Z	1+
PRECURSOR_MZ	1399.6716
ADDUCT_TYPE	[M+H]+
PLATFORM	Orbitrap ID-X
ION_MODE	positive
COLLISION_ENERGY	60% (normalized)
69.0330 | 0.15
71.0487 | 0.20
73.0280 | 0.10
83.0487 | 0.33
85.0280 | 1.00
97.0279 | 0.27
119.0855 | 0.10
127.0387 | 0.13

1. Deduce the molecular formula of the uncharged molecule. C65H106O32
2. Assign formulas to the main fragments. 97.0279 C5H5O2+; 85.0280 C4H5O2+; 71.0487 C4H7O+
3. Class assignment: Lipids and lipid-like molecules > Prenol lipids
4. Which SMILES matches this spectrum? CC1OC(OC2C(OC3CCC4(C)C(CCC5(C)C4CC=C4C6CC(C)(C)CCC6(C(=O)OC6OC(COC7OC(CO)C(O)C(O)C7O)C(O)C(O)C6O)CCC45C)C3(C)CO)OCC(O)C2O)C(O)C(OC2OC(CO)C(OC3OC(CO)C(O)C(O)C3O)C(O)C2O)C1O
5. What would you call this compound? Macranthoidin B
